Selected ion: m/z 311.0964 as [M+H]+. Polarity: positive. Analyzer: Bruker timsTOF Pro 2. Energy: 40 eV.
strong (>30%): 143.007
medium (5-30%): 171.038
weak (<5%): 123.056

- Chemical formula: C15H16ClFN2O2
- Assign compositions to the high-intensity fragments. 171.038 C9H9ClF+
- Proposed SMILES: Cc1noc(C)c1NC(=O)C(C)(C)c1cccc(Cl)c1F
